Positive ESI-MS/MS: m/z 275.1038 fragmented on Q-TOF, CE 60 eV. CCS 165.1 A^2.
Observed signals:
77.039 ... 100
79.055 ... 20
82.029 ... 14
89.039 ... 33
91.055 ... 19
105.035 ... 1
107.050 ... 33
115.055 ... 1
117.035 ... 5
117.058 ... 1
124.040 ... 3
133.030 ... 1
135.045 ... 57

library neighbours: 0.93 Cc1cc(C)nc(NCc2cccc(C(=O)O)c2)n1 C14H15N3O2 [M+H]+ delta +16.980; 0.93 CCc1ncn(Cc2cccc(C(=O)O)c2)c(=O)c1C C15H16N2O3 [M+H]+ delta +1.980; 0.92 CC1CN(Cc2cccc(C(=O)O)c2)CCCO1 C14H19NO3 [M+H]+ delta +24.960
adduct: [M+H]+
neutral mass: 274.0954
candidate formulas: C13H19ClO4 (-2.4 ppm), C14H14N2O4 (+4.3 ppm), C12H16F2N2OS (+5.0 ppm); 33 CHNOPSFCl formulas within 10 ppm
formula: C14H14N2O4
fragments: 135.045 C8H7O2+; 117.035 C8H5O+; 107.050 C7H7O+; 91.055 C7H7+; 89.039 C7H5+; 82.029 C4H4NO+; 79.055 C6H7+; 77.039 C6H5+
rdbe: 9
groups: carboxylic acid, amide, benzene ring
smiles: Cc1noc(C)c1C(=O)NCc1cccc(C(=O)O)c1
name: 3-{[(3,5-dimethyl-1,2-oxazol-4-yl)formamido]methyl}benzoic acid
